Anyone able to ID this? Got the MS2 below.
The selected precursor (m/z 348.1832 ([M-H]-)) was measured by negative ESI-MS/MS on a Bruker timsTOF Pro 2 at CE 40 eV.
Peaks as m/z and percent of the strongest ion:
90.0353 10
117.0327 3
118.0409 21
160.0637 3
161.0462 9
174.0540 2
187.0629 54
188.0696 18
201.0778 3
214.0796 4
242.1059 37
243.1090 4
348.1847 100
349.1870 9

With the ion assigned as [M-H]-, the free molecule has mass 348.1832 + 1.0073 = 349.1905.
31 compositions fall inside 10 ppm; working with C20H23N5O (+0.6 ppm; RDBE 12).
Fragment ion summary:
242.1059 C12H12N5O-, loss of C8H10
187.0629 C9H7N4O-, loss of C11H15N
161.0462 C7H5N4O-, loss of C13H17N
118.0409 C6H4N3-, loss of C14H18N2O
Putative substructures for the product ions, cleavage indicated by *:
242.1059 *N1CCC(NC(=O)c2cccc3nn[nH]c23)CC1
161.0462 *NC(=O)c1cccc2nn[nH]c12
118.0409 *c1cccc2nn[nH]c12
The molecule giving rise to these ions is Cc1cccc(CN2CCC(NC(=O)c3cccc4nn[nH]c34)CC2)c1 (C20H23N5O).
